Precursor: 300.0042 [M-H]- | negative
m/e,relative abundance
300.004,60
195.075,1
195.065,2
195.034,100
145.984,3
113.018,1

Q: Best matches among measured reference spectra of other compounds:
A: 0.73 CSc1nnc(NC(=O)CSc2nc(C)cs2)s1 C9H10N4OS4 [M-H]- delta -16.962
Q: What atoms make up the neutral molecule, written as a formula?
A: C9H11N5OS3
Q: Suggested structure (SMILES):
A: CSc1nnc(NC(=O)CSc2nccn2C)s1
Q: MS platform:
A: Orbitrap ID-X
Q: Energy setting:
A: 20% (normalized)
